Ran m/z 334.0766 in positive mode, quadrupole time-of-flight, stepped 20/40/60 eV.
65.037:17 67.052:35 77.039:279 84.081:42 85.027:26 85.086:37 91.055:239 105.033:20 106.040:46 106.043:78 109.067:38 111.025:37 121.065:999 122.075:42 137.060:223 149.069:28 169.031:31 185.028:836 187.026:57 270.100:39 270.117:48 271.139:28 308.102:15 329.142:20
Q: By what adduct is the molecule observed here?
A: [M+H]+
Q: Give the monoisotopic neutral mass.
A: 333.0705
Q: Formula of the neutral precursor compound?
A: C13H19NO5S2
Q: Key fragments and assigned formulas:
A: 185.028 C8H9O3S+, 121.065 C8H9O+, 77.039 C6H5+
Q: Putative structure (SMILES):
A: COc1ccc(S(=O)(=O)NC2CS(=O)(=O)C2(C)C)c(C)c1
